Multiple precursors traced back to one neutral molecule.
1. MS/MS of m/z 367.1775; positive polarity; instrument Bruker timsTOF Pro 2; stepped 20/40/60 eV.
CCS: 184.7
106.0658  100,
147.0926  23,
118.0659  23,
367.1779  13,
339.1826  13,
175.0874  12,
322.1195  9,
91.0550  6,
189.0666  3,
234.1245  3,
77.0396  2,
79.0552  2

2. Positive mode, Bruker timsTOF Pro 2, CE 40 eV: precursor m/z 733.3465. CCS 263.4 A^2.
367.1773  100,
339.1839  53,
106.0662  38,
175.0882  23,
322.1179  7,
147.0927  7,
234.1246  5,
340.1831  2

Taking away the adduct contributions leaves 366.1702 from 367.1775 as [M+H]+; 366.1696 from 733.3465 as [2M+H]+.
1. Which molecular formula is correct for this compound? C20H22N4O3
2. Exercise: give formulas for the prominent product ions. from the [M+H]+ precursor, 339.1826 C19H23N4O2+; 175.0874 C10H11N2O+; 147.0926 C9H11N2+; 118.0659 C8H8N+; 106.0658 C7H8N+
3. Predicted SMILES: c1cccc2c1NC(=O)CN(CC(=O)Nc1cccc(C(=O)N(C)C)c1)C2
4. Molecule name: N,N-dimethyl-3-[2-(2-oxo-2,3,4,5-tetrahydro-1H-1,4-benzodiazepin-4-yl)acetamido]benzamide
